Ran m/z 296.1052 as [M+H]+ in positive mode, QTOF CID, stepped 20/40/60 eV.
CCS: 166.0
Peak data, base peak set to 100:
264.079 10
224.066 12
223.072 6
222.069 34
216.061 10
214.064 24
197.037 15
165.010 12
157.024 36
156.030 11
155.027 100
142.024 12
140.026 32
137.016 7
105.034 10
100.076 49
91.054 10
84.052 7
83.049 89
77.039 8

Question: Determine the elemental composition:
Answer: C15H18ClNO3
Question: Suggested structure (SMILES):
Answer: COC(=O)CC(NC(=O)C1CC1C)c1ccccc1Cl
